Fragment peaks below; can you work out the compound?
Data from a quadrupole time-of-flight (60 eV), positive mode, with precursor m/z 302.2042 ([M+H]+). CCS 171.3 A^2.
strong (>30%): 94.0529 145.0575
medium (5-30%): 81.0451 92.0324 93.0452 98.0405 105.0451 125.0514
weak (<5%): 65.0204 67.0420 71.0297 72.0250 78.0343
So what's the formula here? C15H25F2N3O
Suggested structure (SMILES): CCN(Cc1cnn(CC(F)F)c1)C1CCOC(C)(C)C1
